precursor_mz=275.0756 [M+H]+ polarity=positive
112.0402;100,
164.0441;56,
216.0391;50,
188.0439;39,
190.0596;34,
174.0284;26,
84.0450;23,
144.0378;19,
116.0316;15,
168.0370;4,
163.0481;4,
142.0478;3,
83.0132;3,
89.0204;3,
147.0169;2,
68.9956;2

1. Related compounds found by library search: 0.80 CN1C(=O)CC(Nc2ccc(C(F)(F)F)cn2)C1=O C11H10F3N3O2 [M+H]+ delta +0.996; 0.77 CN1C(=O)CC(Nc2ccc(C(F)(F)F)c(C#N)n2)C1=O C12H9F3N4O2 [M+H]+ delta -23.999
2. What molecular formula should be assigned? C10H9F3N4O2
3. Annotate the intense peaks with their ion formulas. 216.0391 C8H5F3N3O+, 190.0596 C7H7F3N3+, 188.0439 C7H5F3N3+, 174.0284 C6H3F3N3+, 168.0370 C7H4F2N3+, 164.0441 C5H5F3N3+, 112.0402 C5H6NO2+, 84.0450 C4H6NO+
4. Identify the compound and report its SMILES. CN1C(=O)CC(Nc2ccc(C(F)(F)F)nn2)C1=O
5. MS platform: Bruker timsTOF Pro 2
6. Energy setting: 40 eV
7. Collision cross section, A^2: 155.9
